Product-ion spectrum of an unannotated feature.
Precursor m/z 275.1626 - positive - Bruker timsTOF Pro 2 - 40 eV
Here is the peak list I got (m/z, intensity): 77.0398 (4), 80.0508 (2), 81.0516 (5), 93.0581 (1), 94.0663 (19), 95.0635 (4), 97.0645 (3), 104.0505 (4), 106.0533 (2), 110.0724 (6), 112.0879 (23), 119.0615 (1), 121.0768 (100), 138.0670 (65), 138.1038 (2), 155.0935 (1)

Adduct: [M+H]+
Formula: C13H18N6O
Smiles: Cc1cc(NC(=O)NC2CCc3[nH]ncc3C2)nn1C
